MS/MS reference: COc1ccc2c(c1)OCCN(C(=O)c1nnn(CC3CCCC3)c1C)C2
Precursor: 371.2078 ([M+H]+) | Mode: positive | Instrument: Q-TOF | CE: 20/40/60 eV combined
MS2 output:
(81.070,4)
(83.086,9)
(110.060,6)
(125.072,18)
(136.113,11)
(235.156,100)
(371.209,11)
CCS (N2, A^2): 189.3
